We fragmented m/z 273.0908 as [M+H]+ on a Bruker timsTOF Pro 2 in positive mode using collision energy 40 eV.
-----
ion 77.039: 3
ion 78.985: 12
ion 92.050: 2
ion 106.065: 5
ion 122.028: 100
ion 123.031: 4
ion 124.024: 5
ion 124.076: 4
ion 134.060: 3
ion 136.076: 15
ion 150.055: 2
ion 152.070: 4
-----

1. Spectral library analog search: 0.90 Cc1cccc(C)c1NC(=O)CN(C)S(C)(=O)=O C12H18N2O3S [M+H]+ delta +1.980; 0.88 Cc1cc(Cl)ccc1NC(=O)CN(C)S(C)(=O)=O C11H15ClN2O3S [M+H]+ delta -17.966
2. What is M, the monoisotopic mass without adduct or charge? 272.0831
3. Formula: C11H16N2O4S
4. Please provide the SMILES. C(C(=O)Nc1cccc(OC)c1)N(C)S(C)(=O)=O
5. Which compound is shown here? N-(3-methoxyphenyl)-2-(N-methylmethanesulfonamido)acetamide
